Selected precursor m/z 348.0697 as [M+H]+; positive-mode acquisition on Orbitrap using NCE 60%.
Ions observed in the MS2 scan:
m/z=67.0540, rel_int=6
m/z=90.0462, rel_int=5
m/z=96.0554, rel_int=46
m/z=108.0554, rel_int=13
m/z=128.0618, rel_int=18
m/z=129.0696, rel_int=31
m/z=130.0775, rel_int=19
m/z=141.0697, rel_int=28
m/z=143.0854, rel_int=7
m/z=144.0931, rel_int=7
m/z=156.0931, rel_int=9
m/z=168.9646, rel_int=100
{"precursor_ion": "C16H19BrN3O+", "formula": "C16H18BrN3O", "rdbe": "9", "groups": "aniline nitrogen; benzene ring; pyrimidine; aryl bromide", "smiles": "Brc1cccc(C2(CNc3ncccn3)CCOCC2)c1"}
